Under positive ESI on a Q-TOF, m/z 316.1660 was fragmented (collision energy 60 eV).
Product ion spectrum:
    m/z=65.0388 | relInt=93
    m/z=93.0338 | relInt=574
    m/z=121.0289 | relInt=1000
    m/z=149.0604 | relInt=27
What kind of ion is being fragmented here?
[M+H]+
Molecular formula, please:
C17H21N3O3
Structure, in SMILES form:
CCOc1ccc(C(=O)NC2CCOC2c2cnn(C)c2)cc1
Assigned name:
4-ethoxy-N-[(2R,3S)-2-(1-methyl-1H-pyrazol-4-yl)oxolan-3-yl]benzamide
